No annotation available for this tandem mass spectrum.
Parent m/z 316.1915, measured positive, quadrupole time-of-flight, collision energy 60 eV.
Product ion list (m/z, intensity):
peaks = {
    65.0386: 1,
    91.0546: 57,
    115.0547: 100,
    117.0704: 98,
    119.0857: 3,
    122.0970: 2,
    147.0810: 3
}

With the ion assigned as [M+H]+, the free molecule has mass 316.1915 - 1.0073 = 315.1842.
A 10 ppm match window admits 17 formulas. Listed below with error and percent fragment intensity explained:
C12H25N7OS +0.3 ppm, 62%
C19H25NO3 +2.5 ppm, 100%
C17H22FN5 -5.4 ppm, 99%
C13H26N5O2P +5.7 ppm, 62%
C12H22FN7O2 +7.4 ppm, 62%
Both C19H25NO3 and C17H22FN5 annotate the same product ions, yet the formula is C19H25NO3 (+2.5 ppm, RDBE 8).
Explained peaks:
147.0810 C10H11O+, loss of C9H15NO2
119.0857 C9H11+, loss of C10H15NO3
117.0704 C9H9+, loss of C10H17NO3
115.0547 C9H7+, loss of C10H19NO3
91.0546 C7H7+, loss of C12H19NO3; benzyl/tropylium
Fragment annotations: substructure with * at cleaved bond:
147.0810 *Cc1cccc2c1CCOC2
Answer: rac-(3aR,7aR)-2-[(3,4-dihydro-1H-2-benzopyran-5-yl)methyl]-octahydro-1H-isoindole-3a-carboxylic acid; C19H25NO3; C1OCCc2c1cccc2CN1CC2CCCCC2(C(=O)O)C1
